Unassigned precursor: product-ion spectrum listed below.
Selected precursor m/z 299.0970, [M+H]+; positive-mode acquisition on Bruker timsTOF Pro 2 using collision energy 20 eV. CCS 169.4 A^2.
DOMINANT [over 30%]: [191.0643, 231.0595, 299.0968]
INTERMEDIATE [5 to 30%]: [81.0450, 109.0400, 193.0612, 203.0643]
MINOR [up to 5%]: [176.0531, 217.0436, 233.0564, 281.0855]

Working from [M+H]+: M = 299.0970 - 1.0073 = 298.0897 Da.
Of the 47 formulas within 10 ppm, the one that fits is C15H14N4OS (+3.0 ppm, RDBE 11).
Fragment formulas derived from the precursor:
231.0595 C12H11N2OS+, loss of C3H4N2
203.0643 C11H11N2S+, loss of C4H4N2O
191.0643 C10H11N2S+, loss of C5H4N2O
109.0400 C5H5N2O+, loss of C10H10N2S
81.0450 C4H5N2+, loss of C11H10N2OS
Substructures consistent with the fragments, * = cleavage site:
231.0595 *CC(=O)Nc1nc(-c2ccc(C)cc2)cs1
191.0643 *Nc1nc(-c2ccc(C)cc2)cs1
109.0400 *C(=O)Cn1cccn1
81.0450 *Cn1cccn1
Best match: Cc1ccc(-c2csc(NC(=O)Cn3cccn3)n2)cc1 [C15H14N4OS]
